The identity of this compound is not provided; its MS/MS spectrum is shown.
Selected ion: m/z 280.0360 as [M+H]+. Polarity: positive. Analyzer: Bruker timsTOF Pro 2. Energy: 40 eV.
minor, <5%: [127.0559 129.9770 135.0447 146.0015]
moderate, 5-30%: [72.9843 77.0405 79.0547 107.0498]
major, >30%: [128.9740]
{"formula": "C13H10ClNO4", "smiles": "O=C(NC(C(=O)O)c1ccccc1)c1ccc(Cl)o1"}
